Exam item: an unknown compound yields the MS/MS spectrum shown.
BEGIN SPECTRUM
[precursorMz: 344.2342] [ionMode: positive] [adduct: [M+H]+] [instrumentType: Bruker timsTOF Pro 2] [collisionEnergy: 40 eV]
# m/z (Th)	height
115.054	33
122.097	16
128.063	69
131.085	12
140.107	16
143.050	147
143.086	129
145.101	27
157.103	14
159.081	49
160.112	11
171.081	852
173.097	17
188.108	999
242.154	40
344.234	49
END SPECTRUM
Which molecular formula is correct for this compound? C20H29N3O2. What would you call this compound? 1-(7-{6,6-dimethyl-5-oxa-2,8-diazaspiro[3.5]nonane-8-carbonyl}-1,2,3,4-tetrahydronaphthalen-1-yl)methanamine. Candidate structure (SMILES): CC1(C)CN(C(=O)c2ccc3c(c2)C(CN)CCC3)CC2(CNC2)O1.
